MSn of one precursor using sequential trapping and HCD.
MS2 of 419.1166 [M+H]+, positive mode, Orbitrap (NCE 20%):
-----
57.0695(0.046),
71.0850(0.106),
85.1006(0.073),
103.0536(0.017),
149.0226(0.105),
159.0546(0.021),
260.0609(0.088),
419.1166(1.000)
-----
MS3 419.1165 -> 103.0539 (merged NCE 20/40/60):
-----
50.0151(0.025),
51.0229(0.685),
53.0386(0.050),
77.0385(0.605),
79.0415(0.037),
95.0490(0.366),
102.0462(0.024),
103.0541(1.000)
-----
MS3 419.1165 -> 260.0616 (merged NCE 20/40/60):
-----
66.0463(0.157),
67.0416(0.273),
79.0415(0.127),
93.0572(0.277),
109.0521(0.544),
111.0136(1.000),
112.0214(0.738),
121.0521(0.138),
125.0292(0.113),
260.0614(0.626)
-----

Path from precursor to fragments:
C22H19N4O3S+ -(C9H7N2O)-> C13H12N2O2S+
formula	C22H18N4O3S
smiles	O=C(CSc1ccncc1)Nc1ccc(OCc2nnc(-c3ccccc3)o2)cc1
name	N-{4-[(5-PHENYL-1,3,4-OXADIAZOL-2-YL)METHOXY]PHENYL}-2-(PYRIDIN-4-YLSULFANYL)ACETAMIDE
